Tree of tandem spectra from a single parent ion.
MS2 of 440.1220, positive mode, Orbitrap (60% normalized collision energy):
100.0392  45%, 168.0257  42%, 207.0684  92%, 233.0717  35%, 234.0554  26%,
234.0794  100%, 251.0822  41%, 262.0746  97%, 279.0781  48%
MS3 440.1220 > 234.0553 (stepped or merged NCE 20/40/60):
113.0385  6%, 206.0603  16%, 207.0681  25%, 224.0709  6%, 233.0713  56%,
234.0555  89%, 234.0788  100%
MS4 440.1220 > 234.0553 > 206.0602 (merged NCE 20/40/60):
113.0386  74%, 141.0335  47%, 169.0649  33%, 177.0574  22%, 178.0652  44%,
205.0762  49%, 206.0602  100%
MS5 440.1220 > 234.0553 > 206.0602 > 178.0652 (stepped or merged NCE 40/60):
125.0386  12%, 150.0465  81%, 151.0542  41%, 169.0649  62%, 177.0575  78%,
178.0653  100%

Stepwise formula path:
C23H17F3N3O3+ -(C8H9F3N2O)-> C15H8NO2+ -(CO)-> C14H8NO+ -(CO)-> C13H8N+
State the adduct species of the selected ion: [M+H]+. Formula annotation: C23H16F3N3O3. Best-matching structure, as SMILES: O=C(Nc1cccc(C(F)(F)F)c1)c1cccc2cc(Oc3cc(CO)ncn3)ccc12.
